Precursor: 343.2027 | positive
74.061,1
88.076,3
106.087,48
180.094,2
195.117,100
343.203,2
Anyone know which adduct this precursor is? [M+H]+. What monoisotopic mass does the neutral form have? 342.1943. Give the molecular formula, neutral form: C20H26N2O3. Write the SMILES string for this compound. COCC(O)CNC(=O)NC(c1cccc(C)c1)c1cccc(C)c1. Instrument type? Bruker timsTOF Pro 2. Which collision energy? 20 eV. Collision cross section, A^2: 189.7.
